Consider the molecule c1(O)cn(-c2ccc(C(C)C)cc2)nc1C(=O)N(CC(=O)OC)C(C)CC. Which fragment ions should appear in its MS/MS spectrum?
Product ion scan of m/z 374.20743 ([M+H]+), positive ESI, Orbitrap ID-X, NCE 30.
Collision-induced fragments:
big peaks (above 30% of base peak)	229.09706	247.10752
mid-size peaks (5-30%)	90.05461	146.11719	258.12366	318.14495
